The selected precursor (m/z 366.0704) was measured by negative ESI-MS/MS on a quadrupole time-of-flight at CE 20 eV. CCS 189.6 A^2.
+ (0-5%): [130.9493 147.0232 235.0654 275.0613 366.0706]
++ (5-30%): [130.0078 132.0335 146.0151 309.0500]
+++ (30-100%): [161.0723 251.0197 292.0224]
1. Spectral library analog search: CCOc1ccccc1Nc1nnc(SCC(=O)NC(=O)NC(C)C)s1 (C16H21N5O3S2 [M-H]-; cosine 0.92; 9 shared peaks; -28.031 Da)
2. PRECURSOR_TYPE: [M-H]-
3. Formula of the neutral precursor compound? C14H17N5O3S2
4. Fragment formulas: 309.0500 C12H13N4O2S2-, 292.0224 C12H10N3O2S2-
5. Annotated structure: CCOc1ccccc1Nc1nnc(SCC(=O)NC(=O)NC)s1
